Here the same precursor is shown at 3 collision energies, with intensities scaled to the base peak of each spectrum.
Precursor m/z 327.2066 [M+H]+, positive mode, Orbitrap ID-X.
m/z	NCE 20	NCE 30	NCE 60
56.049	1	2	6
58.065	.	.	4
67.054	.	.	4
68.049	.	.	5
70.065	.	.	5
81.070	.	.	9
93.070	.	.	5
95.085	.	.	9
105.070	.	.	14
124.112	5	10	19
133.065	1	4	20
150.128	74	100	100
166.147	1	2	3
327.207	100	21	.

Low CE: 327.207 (C20H27N2O2+) most intense. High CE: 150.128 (C10H16N+) most intense.
{"formula": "C20H26N2O2", "smiles": "O=C(C1CCc2ccccc2O1)N1CC(N2CC3CCCC3C2)C1"}
